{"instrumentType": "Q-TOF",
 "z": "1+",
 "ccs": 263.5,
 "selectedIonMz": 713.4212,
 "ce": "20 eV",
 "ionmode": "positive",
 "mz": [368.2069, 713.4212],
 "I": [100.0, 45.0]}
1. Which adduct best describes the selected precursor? [2M+Na]+
2. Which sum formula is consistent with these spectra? C18H27N5O2
3. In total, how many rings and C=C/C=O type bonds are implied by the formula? 8
